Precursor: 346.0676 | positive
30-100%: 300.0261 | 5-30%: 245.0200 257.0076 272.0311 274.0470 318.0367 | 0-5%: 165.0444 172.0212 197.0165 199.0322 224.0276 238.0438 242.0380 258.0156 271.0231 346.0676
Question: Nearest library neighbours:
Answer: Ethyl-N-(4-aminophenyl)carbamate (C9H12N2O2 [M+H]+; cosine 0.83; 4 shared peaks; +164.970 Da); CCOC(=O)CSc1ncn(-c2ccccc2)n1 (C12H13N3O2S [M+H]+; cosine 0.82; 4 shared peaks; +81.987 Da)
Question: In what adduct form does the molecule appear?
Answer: [M+H]+
Question: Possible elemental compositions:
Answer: C15H17ClFNO3S (+0.4 ppm), C16H15N3O2S2 (-0.7 ppm), C18H16ClNO2S (+3.8 ppm), C10H13Cl2N9O (-4.9 ppm); 54 CHNOPSFCl formulas within 5 ppm
Question: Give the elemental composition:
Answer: C16H15N3O2S2
Question: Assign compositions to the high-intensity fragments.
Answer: 318.0367 C14H12N3O2S2+, 300.0261 C14H10N3OS2+, 272.0311 C13H10N3S2+
Question: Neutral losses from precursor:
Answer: C2H4 (ethylene) to 318.0367; C2H6O (ethanol) to 300.0261
Question: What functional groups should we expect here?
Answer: ester, thioether, benzene ring, thiophene, pyrimidine
Question: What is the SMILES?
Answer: CCOC(=O)c1sc2nc(SC)nc(-c3ccccc3)c2c1N
Question: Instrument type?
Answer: Orbitrap ID-X
Question: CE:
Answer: 45% (normalized)
